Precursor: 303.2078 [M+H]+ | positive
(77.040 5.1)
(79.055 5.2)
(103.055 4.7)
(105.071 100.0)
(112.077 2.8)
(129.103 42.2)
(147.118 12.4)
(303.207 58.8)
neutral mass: 302.1994
candidate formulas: C18H26N2O2 (+3.6 ppm), C13H26F4N2O (+7.9 ppm), C15H27F5 (-9.2 ppm), C23H26 (-9.7 ppm); 13 CHNOPSFCl formulas within 10 ppm
formula: C18H26N2O2
precursor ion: C18H27N2O2+
fragments: 147.118 C11H15+; 129.103 C6H13N2O+; 105.071 C8H9+; 103.055 C8H7+; 79.055 C6H7+; 77.040 C6H5+
groups: amide; secondary amine; benzene ring; morpholine; pyrrolidine
smiles: CCC(Cc1cccc(C)c1)C(=O)N1CCOC2CNCC21
instrument: Bruker timsTOF Pro 2
collision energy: stepped 20/40/60 eV
